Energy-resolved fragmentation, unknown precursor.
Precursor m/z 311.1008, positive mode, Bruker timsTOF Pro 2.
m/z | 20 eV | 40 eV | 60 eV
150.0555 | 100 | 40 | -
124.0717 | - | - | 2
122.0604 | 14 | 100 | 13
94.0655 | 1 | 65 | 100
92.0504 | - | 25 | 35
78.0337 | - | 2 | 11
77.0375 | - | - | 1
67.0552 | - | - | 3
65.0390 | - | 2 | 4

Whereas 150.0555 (C8H8NO2+) is the most intense fragment under gentle conditions, 94.0655 (C6H8N+) prevails under harsh ones.
Ionization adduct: [M+H]+. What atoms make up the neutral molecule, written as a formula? C15H13F3N2O2. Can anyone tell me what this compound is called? 2-[(5-methylpyridin-2-yl)oxy]-N-[2-(trifluoromethyl)phenyl]acetamide. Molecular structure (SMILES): c1(OCC(=O)Nc2ccccc2C(F)(F)F)ccc(C)cn1.
